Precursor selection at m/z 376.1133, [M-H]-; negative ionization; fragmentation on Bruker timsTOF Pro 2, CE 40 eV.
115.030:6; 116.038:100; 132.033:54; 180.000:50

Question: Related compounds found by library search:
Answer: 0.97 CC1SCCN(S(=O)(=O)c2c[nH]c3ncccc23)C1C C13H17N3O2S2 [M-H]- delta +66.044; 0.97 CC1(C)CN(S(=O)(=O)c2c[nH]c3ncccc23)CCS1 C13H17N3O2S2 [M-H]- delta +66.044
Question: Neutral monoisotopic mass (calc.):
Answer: 377.1198
Question: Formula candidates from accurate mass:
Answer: C21H19N3O2S (+2.1 ppm), C14H29Cl2NO4S (+3.0 ppm), C15H22Cl2FN5O (+5.4 ppm), C11H20F4N5O3P (-9.0 ppm), C12H20ClF4N5O2 (-9.5 ppm); 117 CHNOPSFCl formulas within 10 ppm
Question: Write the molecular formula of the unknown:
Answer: C21H19N3O2S
Question: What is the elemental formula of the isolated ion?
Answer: C21H18N3O2S-
Question: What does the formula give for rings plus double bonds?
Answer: 14
Question: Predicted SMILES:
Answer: O=S(=O)(c1c[nH]c2ncccc12)N(CCc1ccccc1)c1ccccc1
